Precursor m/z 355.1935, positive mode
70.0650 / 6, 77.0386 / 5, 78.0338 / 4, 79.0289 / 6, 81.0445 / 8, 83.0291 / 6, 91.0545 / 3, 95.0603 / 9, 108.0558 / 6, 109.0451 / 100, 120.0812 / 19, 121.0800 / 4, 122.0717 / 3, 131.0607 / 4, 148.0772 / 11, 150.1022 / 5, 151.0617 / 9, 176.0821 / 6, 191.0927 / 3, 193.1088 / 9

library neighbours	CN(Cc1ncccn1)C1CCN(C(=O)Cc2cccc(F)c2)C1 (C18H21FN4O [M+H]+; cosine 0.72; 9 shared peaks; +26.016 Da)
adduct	[M+H]+
formula	C20H23FN4O
precursor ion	C20H24FN4O+
fragments	193.1088 C9H13N4O+; 176.0821 C9H10N3O+; 151.0617 C6H7N4O+; 109.0451 C7H6F+; 108.0558 C5H6N3+; 81.0445 C4H5N2+; 79.0289 C4H3N2+; 70.0650 C4H8N+
smiles	O=C(NC1CCC(c2ccc(F)cc2)C1)c1ccc(N2CCCC2)nn1
instrument	Bruker timsTOF Pro 2
collision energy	60 eV
ccs	184.1
